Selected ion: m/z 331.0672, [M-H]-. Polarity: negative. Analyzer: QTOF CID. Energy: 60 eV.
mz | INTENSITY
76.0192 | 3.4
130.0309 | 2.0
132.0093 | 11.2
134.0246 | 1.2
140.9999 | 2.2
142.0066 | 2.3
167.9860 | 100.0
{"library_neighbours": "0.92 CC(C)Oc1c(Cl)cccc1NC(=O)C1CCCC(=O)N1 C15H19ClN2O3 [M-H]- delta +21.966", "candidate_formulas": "C13H7F3N8 (-0.3 ppm), C14H15ClF2N2O3 (+1.7 ppm), C15H10F2N4O3 (+7.2 ppm), C12H15Cl2FN6 (+7.7 ppm), C9H20N2O7S2 (+9.9 ppm); 88 CHNOPSFCl formulas within 10 ppm", "formula": "C14H15ClF2N2O3", "fragments": "167.9860 C7H3ClNO2-, 132.0093 C7H2NO2-", "groups": "amide; lactam; benzene ring; aryl chloride", "smiles": "C1(=O)CCCC(C(=O)Nc2cccc(Cl)c2OCC(F)F)N1"}
